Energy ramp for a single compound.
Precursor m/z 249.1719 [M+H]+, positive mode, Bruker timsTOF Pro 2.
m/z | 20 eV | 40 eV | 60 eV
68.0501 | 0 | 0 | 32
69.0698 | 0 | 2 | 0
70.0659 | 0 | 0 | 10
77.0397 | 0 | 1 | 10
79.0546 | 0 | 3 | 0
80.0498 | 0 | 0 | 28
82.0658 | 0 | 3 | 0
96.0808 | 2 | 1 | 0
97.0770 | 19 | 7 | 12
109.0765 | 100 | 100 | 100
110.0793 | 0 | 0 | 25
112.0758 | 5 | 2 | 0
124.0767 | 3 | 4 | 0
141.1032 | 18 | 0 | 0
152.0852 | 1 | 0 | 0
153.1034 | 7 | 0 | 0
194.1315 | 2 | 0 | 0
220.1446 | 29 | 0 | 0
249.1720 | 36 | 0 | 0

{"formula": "C13H20N4O", "smiles": "Cc1n[nH]c(C)c1CNC(=O)C1C2CCNCC21", "name": "rac-(1R,6S)-N-[(3,5-dimethyl-1H-pyrazol-4-yl)methyl]-3-azabicyclo[4.1.0]heptane-7-carboxamide"}
